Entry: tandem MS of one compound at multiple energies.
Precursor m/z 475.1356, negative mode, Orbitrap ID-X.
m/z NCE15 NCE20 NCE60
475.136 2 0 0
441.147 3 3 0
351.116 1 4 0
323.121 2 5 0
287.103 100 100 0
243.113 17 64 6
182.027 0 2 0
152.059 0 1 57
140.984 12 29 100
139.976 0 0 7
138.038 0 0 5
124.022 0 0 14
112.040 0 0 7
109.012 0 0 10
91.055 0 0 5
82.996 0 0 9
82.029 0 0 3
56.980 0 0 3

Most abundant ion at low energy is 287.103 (C15H15N2O4-); at high energy it is 140.984 (C6H5S2-).
- Precursor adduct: [M-H]-
- Write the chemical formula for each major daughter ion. 287.103 C15H15N2O4-; 243.113 C14H15N2O2-; 140.984 C6H5S2-; 124.022 C6H6NS-
- Which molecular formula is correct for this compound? C23H28N2O5S2
- Class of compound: Carboxylic acids and derivatives / Amino acids, peptides, and analogues
- Identified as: Temocapril
- Proposed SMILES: CCOC(=O)C(CCc1ccccc1)NC1CSC(c2cccs2)CN(CC(=O)O)C1=O
